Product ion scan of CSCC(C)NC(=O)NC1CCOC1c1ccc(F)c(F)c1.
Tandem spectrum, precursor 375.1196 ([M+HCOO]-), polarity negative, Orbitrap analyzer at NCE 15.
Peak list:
+, <5%: [281.110]
++, 5-30%: [375.120,147.059]
+++, >30%: [329.114,44.998]
